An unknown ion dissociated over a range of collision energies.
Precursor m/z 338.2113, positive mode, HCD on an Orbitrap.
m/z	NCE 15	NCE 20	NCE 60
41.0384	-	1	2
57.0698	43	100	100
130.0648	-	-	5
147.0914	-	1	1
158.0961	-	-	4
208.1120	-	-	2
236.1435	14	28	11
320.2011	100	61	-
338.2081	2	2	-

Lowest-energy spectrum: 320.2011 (C22H26NO+) on top. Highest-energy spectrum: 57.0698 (C4H9+) on top.
- Fragmented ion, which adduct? [M+H]+
- Which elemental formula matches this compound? C22H27NO2
- Best-matching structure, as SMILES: CC(C)(C)C(=O)N1CCCC1C(O)(c1ccccc1)c1ccccc1
